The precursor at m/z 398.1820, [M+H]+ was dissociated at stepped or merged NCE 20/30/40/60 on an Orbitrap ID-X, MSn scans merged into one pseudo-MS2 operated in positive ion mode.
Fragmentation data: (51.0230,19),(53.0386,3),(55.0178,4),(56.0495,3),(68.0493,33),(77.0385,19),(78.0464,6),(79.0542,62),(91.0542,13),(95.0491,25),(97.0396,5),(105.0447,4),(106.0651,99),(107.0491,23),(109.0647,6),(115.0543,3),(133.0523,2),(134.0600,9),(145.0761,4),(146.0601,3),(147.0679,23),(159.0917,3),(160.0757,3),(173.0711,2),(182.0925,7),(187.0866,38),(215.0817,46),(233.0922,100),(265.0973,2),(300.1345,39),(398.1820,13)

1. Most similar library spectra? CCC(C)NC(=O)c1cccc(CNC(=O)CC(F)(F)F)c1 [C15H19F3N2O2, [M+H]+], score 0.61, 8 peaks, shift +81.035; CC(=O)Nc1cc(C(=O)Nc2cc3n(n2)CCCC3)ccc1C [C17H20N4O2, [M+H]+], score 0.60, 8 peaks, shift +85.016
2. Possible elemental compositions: C20H31NO3S2 (+0.5 ppm), C20H23N5O4 (-0.7 ppm), C10H27ClF3N9S (-0.9 ppm), C17H24FN5O5 (-3.6 ppm), C10H24ClF4N9O (+4.7 ppm); 43 CHNOPSFCl formulas within 5 ppm
3. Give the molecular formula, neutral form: C20H23N5O4
4. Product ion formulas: 300.1345 C16H18N3O3+, 215.0817 C12H11N2O2+, 187.0866 C11H11N2O+, 106.0651 C7H8N+, 79.0542 C6H7+
5. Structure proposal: CCc1nnc(C2CC(O)CN2C(=O)C2=NN(c3cccc(C)c3)C(=O)CC2)o1
